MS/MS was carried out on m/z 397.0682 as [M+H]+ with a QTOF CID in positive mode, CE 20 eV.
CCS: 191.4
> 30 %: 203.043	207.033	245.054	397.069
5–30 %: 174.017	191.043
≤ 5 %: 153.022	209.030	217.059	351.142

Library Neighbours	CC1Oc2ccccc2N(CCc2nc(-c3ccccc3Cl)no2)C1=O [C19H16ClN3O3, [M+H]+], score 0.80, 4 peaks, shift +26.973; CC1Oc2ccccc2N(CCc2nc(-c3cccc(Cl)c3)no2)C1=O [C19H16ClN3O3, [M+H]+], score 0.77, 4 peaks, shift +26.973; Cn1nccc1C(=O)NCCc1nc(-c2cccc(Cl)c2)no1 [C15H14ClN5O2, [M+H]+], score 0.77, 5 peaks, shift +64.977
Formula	C17H12ClF3N4O2
Smiles	c1(-c2ccc(Cl)cc2)noc(CCNC(=O)c2cncc(C(F)(F)F)c2)n1
